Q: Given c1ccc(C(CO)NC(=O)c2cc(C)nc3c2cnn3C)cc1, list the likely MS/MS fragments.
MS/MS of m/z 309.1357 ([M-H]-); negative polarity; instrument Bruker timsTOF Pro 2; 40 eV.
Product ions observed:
146.073 999 C8H8N3-
131.049 96 C9H7O-
116.026 82
279.125 46 C16H15N4O-
251.128 33 C15H15N4-
104.051 23 C7H6N-
CCS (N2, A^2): 179.4
